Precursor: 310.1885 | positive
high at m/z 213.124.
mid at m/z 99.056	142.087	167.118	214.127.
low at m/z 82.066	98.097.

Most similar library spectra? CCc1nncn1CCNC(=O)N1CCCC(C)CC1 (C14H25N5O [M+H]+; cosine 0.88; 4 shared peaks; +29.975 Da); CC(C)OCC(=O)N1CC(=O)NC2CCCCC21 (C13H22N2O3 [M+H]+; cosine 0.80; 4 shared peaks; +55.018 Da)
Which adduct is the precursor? [M+H]+
exact_mass_neutral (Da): 309.1801
Which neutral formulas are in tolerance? C13H28ClN3O3 (-2.3 ppm), C14H23N5O3 (+3.7 ppm), C14H23F4N3 (-5.1 ppm), C13H27NO7 (+8.0 ppm), C19H23N3O (-9.3 ppm); 14 CHNOPSFCl formulas within 10 ppm
So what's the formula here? C14H23N5O3
What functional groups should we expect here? carboxylic acid; urea; piperidine
Candidate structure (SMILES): C(Cn1cnnc1CC)NC(=O)N1CCC(C)(C(=O)O)CC1
Instrument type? Bruker timsTOF Pro 2
Collision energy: 40 eV
CCS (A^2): 167.2
